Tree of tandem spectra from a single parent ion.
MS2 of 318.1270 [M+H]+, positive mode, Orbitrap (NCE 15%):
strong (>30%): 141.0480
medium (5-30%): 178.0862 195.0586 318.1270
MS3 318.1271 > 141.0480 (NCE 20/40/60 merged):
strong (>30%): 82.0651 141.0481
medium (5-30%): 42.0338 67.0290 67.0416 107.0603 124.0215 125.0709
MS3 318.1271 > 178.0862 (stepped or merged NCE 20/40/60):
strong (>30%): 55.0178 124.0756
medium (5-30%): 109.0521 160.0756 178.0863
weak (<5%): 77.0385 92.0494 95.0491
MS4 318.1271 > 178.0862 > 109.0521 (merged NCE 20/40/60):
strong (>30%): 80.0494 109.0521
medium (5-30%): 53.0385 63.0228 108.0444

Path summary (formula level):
C16H20N3O2S+ -(C10H11NO2)-> C6H9N2S+
C16H20N3O2S+ -(C6H8N2S)-> C10H12NO2+ -(C4H5O)-> C6H7NO+
1. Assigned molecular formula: C16H19N3O2S
2. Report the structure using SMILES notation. Cc1cc(C)nc(SCCC(=O)Nc2ccccc2OC)n1
